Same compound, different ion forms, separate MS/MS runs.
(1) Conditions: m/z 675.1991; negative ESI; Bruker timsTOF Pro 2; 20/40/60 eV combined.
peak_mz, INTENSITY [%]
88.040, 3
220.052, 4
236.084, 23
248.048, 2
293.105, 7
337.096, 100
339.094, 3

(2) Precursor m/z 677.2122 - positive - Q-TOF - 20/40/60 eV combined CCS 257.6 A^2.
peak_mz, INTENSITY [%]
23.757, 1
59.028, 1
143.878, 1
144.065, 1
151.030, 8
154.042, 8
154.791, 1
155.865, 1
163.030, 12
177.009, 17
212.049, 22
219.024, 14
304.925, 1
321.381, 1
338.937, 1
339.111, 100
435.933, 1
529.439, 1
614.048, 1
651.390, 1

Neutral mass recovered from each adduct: 338.1032 from 675.1991 as [2M-H]-, 338.1025 from 677.2122 as [2M+H]+.
{"formula": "C16H19ClN2O4", "fragments": "from the [2M-H]- precursor, 337.096 C16H18ClN2O4-, 236.084 C13H15ClNO-, 88.040 C3H6NO2-", "smiles": "CN(CC(=O)O)C(=O)C1CCC(=O)N(C)C1c1cccc(Cl)c1"}
